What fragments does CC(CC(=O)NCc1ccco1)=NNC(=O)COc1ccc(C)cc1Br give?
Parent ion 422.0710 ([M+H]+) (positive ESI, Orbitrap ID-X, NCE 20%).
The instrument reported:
{81.033, 100%};
{98.060, 7%};
{99.055, 58%};
{111.055, 19%};
{139.050, 6%};
{191.081, 2%};
{198.975, 7%};
{226.970, 3%};
{297.023, 4%};
{299.039, 4%};
{325.018, 9%}
